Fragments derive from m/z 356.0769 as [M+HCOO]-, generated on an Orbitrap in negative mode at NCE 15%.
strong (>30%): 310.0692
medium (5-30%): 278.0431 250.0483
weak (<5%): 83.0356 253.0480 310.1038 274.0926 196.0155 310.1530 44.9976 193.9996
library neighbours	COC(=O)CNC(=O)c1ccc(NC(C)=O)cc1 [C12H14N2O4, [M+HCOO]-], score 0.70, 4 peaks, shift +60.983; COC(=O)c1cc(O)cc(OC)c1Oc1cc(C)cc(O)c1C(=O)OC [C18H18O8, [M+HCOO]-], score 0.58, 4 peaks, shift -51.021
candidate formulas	C12H14ClN5O3 (+0.6 ppm), C11H22NO3PS2 (+2.7 ppm), C9H15ClFN5O4 (-3.1 ppm); 30 CHNOPSFCl formulas within 5 ppm
formula	C12H14ClN5O3
fragments	83.0356 C2H3N4-
smiles	Clc1cc(CNc2ncn[nH]2)cc(OC)c1OCC(N)=O
name	2-{2-chloro-6-methoxy-4-[(1H-1,2,4-triazol-3-ylamino)methyl]phenoxy}acetamide
